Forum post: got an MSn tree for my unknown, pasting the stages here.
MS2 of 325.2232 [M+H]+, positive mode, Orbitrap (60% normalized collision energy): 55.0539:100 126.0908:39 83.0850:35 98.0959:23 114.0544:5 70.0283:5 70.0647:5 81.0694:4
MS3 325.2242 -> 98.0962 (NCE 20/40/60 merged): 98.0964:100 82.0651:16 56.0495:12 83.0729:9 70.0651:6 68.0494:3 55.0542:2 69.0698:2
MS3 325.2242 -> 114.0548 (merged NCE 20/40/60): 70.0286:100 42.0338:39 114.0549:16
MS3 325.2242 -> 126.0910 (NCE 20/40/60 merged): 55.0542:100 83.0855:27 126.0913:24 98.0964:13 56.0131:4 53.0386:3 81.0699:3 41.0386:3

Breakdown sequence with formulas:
C16H29N4O3+ -(C10H17N3O3)-> C6H12N+
C16H29N4O3+ -(C11H21N3O)-> C5H8NO2+
C16H29N4O3+ -(C9H17N3O2)-> C7H12NO+
1. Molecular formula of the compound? C16H28N4O3
2. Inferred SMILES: O=C(N1CCCCCC1)N1CCN(C(=O)N2CCOCC2)CC1
3. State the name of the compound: 1-{[4-(4-morpholinylcarbonyl)-1-piperazinyl]carbonyl}azepane
